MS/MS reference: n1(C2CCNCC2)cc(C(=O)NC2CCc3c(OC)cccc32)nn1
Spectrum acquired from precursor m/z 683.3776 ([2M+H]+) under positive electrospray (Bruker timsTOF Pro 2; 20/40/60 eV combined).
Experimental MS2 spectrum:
82.066,35 (C5H8N+); 84.081,448 (C5H10N+); 147.081,506 (C10H11O+); 151.088,33; 196.120,587 (C8H14N5O+); 342.193,1000 (C18H24N5O2+); 683.382,21
Ion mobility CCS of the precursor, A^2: 269.9
